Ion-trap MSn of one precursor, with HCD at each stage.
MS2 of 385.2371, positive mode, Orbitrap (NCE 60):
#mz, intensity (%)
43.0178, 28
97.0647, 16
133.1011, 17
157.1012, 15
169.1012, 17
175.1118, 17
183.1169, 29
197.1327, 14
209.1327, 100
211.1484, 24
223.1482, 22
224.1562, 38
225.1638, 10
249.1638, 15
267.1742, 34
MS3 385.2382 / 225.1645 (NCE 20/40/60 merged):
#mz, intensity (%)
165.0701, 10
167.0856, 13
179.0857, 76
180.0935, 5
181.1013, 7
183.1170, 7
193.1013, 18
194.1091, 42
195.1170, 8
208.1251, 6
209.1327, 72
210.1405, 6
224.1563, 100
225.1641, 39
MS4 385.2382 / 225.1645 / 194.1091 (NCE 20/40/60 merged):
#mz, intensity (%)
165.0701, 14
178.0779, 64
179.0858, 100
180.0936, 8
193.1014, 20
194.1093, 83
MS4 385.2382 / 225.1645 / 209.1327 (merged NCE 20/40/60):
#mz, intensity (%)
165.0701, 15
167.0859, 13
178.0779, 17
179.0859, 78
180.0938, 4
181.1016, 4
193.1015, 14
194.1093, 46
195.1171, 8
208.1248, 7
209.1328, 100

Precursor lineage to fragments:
C24H33O4+, minus C7H12O4 gives C17H21+, minus C2H7 gives C15H14+
C24H33O4+, minus C7H12O4 gives C17H21+, minus CH4 gives C16H17+
Adduct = [M+H]+
Formula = C24H32O4
Smiles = CC(=O)OC1(C(C)=O)CCC2C3C=C(C)C4=CC(=O)CCC4(C)C3CCC21C
Name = Megestrol acetate
